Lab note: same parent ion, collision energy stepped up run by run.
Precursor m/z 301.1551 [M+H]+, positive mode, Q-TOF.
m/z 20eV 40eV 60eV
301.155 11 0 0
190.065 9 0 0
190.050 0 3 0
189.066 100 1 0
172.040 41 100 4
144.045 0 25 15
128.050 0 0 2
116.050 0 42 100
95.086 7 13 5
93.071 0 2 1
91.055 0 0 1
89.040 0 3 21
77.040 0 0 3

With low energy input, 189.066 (C10H9N2O2+) is the prominent product ion; with high energy input, 116.050 (C8H6N+) is.
Fragments: 189.066 C10H9N2O2+, 172.040 C10H6NO2+, 144.045 C9H6NO+, 116.050 C8H6N+, 95.086 C7H11+
Formula: C17H20N2O3
Smiles: c1oc(-c2ccccc2)nc1C(=O)NC1CCC(CO)CC1
